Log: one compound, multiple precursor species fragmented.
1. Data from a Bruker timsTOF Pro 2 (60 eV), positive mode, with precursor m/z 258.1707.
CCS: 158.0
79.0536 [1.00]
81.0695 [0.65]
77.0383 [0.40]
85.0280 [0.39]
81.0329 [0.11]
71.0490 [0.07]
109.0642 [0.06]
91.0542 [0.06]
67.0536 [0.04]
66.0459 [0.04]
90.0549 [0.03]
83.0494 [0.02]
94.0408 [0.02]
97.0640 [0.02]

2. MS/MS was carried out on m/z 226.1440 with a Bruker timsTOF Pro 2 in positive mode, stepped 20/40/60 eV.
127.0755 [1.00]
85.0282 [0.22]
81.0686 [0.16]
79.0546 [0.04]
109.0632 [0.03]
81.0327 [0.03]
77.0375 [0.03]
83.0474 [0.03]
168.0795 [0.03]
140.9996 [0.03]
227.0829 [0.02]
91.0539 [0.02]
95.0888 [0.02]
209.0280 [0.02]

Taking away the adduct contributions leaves 257.1634 from 258.1707 as [M+H]+; 257.1629 from 226.1440 as [M+H-CH3OH]+.
Q: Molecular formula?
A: C13H23NO4
Q: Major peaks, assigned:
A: from the [M+H]+ precursor, 85.0280 C4H5O2+; 81.0695 C6H9+; 81.0329 C5H5O+; 79.0536 C6H7+; 77.0383 C6H5+
Q: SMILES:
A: COC(=O)CN(C(=O)CCC1CCCO1)C(C)C
